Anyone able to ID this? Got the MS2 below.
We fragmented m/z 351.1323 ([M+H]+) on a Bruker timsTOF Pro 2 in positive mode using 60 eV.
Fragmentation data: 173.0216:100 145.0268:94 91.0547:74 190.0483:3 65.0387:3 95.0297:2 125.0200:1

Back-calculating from [M+H]+, 351.1323 - 1.0073 yields a neutral mass of 350.1250 Da.
Of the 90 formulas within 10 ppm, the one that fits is C18H17F3N2O2 (+2.3 ppm, RDBE 10).
Annotated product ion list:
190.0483 C8H7F3NO+, loss of C10H11NO
173.0216 C8H4F3O+, loss of C10H14N2O
145.0268 C7H4F3+, loss of C11H14N2O2
91.0547 C7H7+, loss of C11H11F3N2O2; benzyl/tropylium
The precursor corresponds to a C18H17F3N2O2 species with structure O=C(CCNC(=O)c1cccc(C(F)(F)F)c1)NCc1ccccc1.
